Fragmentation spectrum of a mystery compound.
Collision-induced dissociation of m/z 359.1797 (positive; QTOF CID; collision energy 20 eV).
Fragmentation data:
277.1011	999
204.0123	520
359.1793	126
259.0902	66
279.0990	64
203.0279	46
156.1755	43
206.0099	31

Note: [M+H]+ assumed; M = 359.1797 - 1.0073 = 358.1724 Da.
Of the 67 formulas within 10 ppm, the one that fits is C20H26N2O2S (+2.6 ppm, RDBE 9).
Annotated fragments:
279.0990 C17H15N2S+, loss of C3H12O2
277.1011 C14H17N2O2S+, loss of C6H10
259.0902 C14H15N2OS+, loss of C6H12O
204.0123 C10H6NO2S+, loss of C10H21N
203.0279 C10H7N2OS+, loss of C10H20O
156.1755 C10H22N+, loss of C10H5NO2S
We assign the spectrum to N-cyclohexyl-N-(2-methylpropyl)-2-oxo-6-(thiophen-2-yl)-1,2-dihydropyridine-3-carboxamide, formula C20H26N2O2S, SMILES CC(C)CN(C(=O)c1ccc(-c2cccs2)[nH]c1=O)C1CCCCC1.
